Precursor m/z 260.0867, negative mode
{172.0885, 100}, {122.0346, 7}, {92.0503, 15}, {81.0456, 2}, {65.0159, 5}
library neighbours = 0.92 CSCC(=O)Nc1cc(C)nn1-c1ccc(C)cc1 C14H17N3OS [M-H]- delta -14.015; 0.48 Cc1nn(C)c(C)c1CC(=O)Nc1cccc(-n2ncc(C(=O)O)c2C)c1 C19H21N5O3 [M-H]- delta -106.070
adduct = [M-H]-
candidate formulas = C9H18ClF2NO3 (-1.3 ppm), C13H15N3OS (+1.5 ppm), C5H14ClF2N7O (+8.9 ppm); 23 CHNOPSFCl formulas within 10 ppm
formula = C13H15N3OS
fragments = 172.0885 C10H10N3-; 122.0346 C5H4N3O-
rdbe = 8
smiles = CSCC(=O)Nc1cc(C)nn1-c1ccccc1
name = N-(3-methyl-1-phenyl-1H-pyrazol-5-yl)-2-(methylsulfanyl)acetamide
instrument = Bruker timsTOF Pro 2
collision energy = 40 eV
ccs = 162.1
